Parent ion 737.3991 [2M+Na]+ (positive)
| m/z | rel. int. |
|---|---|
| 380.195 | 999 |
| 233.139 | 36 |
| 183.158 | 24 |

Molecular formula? C20H27N3O3
Peak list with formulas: 380.195 C20H27N3NaO3+
Deduced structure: c1ccc2c(c1)NC(=O)CN2C(=O)C(C)N1CCCC2(CCOCC2)C1
MS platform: Bruker timsTOF Pro 2
Energy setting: 60 eV
Collision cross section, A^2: 253.5
